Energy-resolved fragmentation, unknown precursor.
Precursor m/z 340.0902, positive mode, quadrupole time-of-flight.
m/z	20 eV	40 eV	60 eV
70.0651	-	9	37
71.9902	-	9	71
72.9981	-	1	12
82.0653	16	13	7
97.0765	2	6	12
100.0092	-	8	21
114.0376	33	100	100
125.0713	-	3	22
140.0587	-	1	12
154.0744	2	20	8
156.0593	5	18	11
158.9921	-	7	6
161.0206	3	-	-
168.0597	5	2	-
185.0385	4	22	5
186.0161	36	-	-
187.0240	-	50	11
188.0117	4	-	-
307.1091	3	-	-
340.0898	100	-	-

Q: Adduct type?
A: [M+H]+
Q: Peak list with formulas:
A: 186.0161 C6H8N3S2+, 185.0385 C7H9N2O2S+, 156.0593 C6H10N3S+, 125.0713 C6H9N2O+, 97.0765 C5H9N2+, 70.0651 C4H8N+
Q: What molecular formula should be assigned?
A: C13H17N5O2S2
Q: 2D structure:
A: Cn1c(=O)cc(CSc2nnc(N3CCCC3)s2)n(C)c1=O
